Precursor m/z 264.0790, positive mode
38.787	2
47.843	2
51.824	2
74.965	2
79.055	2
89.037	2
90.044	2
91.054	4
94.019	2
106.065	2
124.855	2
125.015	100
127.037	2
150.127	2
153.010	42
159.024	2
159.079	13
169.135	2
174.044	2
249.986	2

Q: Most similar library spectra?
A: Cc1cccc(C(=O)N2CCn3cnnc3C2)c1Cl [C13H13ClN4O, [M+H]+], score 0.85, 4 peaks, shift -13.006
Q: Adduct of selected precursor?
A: [M+H-H2O]+
Q: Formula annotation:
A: C14H16ClNO3
Q: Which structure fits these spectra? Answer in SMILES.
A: Cc1c(Cl)cccc1C(=O)NCC1(C(=O)O)CCC1
Q: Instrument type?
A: Bruker timsTOF Pro 2
Q: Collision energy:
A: 40 eV
Q: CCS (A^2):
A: 163.3
